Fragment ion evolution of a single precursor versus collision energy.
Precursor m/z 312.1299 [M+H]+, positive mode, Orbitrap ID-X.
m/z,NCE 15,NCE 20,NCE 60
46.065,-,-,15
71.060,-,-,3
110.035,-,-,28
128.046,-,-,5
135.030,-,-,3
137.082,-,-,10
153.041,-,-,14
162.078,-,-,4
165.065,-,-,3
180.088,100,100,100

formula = C12H17N5O5
smiles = CN(C)c1nc(=O)c2ncn(C3OC(CO)C(O)C3O)c2[nH]1
name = N,N-Dimethylguanosine
reported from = Lactobacillus acidophilus
